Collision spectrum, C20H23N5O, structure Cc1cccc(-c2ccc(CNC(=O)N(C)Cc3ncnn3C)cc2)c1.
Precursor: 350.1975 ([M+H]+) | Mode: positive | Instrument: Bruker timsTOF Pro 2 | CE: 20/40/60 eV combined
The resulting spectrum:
s (>30%)	84.0556,127.0981,181.1016
m (5-30%)	165.0701,166.0780
Collision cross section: 194.3
